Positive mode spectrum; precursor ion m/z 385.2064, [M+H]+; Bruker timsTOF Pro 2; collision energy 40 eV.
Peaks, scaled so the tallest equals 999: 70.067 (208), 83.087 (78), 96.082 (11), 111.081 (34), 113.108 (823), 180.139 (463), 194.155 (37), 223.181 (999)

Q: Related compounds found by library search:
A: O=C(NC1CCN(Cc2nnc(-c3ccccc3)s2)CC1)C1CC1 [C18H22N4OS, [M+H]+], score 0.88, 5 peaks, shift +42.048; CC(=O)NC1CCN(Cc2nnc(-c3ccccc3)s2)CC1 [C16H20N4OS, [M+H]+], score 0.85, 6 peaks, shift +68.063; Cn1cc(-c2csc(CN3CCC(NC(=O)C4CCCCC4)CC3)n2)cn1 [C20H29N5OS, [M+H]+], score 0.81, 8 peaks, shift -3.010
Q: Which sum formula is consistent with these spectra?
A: C21H28N4OS
Q: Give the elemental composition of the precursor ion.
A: C21H29N4OS+
Q: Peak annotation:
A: 223.181 C13H23N2O+; 194.155 C12H20NO+; 180.139 C11H18NO+; 113.108 C6H13N2+; 111.081 C7H11O+; 83.087 C6H11+; 70.067 C4H8N+
Q: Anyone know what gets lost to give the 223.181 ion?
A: C8H6N2S
Q: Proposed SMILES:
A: O=C(CC1CCCC1)NC1CCN(Cc2nnc(-c3ccccc3)s2)CC1
